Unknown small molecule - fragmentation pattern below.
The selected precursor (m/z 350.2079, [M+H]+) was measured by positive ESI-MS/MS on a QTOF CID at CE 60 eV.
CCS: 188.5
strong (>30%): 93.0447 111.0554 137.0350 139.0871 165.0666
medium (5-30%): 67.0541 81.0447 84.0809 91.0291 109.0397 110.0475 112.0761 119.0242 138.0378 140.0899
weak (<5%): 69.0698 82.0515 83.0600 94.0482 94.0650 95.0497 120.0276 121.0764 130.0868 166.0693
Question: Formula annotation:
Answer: C18H27N3O4
Question: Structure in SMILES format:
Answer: CCn1cccc(NC(=O)NC2CCCC2C(=O)OC(C)(C)C)c1=O
